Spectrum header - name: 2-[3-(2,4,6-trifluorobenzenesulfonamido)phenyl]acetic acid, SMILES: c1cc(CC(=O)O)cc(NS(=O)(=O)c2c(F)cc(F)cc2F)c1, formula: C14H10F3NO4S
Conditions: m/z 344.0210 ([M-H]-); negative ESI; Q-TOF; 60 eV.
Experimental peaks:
279.018 4
278.010 18 C13H6F2NO2S-
215.056 59
214.046 2
196.059 14
195.047 4
194.042 4
176.051 18
176.032 6
131.012 41 C6H2F3-
111.006 100 C6HF2-
90.999 13 C6F-
